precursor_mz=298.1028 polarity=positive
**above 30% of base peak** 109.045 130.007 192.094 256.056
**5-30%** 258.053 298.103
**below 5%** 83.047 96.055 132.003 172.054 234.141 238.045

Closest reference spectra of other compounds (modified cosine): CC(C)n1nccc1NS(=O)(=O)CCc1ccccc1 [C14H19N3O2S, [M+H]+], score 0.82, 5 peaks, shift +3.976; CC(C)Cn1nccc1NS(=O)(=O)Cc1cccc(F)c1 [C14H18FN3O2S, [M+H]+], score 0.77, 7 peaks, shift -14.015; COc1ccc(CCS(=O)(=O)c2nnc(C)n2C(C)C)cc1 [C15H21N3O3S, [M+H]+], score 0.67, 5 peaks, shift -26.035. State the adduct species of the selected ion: [M+H]+. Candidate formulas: C21H12FN (+0.5 ppm), C14H20NO2PS (+1.0 ppm), C8H11F4N7O (-2.0 ppm), C13H16FN3O2S (+2.7 ppm), C11H20ClNO6 (-8.0 ppm); 34 CHNOPSFCl formulas within 10 ppm. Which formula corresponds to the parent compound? C13H16FN3O2S. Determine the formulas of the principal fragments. 256.056 C10H11FN3O2S+, 130.007 C3H4N3OS+, 109.045 C7H6F+. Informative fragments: 109.045 = fluorobenzyl. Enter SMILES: CC(C)n1nccc1NS(=O)(=O)Cc1cccc(F)c1. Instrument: Bruker timsTOF Pro 2. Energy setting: 20 eV. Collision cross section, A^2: 162.4.
